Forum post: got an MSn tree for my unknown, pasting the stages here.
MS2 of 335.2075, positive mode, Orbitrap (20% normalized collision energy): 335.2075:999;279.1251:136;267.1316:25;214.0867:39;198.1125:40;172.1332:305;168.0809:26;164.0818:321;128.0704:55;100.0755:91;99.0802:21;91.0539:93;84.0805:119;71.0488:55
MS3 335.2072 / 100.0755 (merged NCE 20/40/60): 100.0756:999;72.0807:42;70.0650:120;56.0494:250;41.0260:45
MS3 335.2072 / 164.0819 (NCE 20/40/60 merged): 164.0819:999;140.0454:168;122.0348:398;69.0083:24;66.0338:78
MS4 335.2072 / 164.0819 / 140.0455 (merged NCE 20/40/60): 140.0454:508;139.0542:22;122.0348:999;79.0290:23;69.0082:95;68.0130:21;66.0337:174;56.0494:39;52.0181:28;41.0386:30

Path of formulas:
C17H27N4O3+, minus C12H17N3O2 gives C5H10NO+
C17H27N4O3+, minus C9H17NO2 gives C8H10N3O+
Precursor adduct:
[M+H]+
Formula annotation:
C17H26N4O3
Write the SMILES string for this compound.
C1CCn2nc(NC(=O)N3CCC(OC4CCOC4)CC3)cc2C1
